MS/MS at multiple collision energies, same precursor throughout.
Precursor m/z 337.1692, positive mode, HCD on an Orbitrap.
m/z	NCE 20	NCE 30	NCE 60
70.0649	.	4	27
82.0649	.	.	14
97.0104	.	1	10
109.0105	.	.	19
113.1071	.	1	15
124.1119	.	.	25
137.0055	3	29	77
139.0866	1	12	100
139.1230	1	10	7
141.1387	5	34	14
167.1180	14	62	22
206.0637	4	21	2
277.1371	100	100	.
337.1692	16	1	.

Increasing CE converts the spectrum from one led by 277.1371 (C15H21N2OS+) to one led by 139.0866 (C7H11N2O+).
Adduct: [M+H]+
Fragments: 277.1371 C15H21N2OS+, 206.0637 C11H12NOS+, 167.1180 C9H15N2O+, 141.1387 C8H17N2+, 139.1230 C8H15N2+, 139.0866 C7H11N2O+, 137.0055 C7H5OS+, 124.1119 C8H14N+
Formula: C16H24N4O2S
Smiles: c1ccsc1C(CC(=O)N1CCC(N2CCCC2)C1)NC(N)=O
